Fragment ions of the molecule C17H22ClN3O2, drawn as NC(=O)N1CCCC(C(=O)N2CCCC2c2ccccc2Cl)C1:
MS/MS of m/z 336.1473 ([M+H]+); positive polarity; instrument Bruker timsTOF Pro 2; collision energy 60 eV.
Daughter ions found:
mass/charge  Intensity  assignment
82.065  3  C5H8N+
84.082  26  C5H10N+
94.065  4  C6H8N+
110.061  4  C6H8NO+
112.076  4  C6H10NO+
115.055  21  C9H7+
125.016  60  C7H6Cl+
127.055  10  C10H7+
128.063  25  C10H8+
129.071  67  C10H9+
130.078  100  C10H10+
137.016  3  C8H6Cl+
139.087  6  C7H11N2O+
150.024  3  C9H7Cl+
165.048  28  C10H10Cl+
180.059  7  C10H11ClN+
CCS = 174.2
